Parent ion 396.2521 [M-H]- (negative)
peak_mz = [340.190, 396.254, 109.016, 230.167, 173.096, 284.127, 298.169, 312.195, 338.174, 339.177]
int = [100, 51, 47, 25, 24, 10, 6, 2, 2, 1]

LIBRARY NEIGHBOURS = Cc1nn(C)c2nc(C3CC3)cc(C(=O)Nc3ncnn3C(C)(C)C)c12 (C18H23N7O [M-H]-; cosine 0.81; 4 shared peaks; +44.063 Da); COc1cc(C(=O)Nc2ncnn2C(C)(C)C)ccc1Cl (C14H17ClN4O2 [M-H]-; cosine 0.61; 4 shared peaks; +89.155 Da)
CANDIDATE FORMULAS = C21H31N7O (+0.9 ppm), C23H40ClNS (+6.0 ppm), C20H38F3NOS (-8.2 ppm); 36 CHNOPSFCl formulas within 10 ppm
FORMULA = C21H31N7O
NEUTRAL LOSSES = C4H8 (butene) to 340.190
SMILES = n1c(C)c2c(C(=O)Nc3ncnn3C(C)(C)C)cc(C(C)C)nc2n1C(C)(C)C
INSTRUMENT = Bruker timsTOF Pro 2
COLLISION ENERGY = 40 eV
CCS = 208.7
